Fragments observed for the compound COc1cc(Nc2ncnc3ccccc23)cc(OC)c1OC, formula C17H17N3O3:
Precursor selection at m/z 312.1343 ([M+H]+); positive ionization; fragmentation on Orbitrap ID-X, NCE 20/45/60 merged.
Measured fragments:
x = [130.052,222.103,250.098,251.106,266.093,282.088,296.104,312.134]
RelativeIntensity = [56,101,58,213,59,210,104,999]
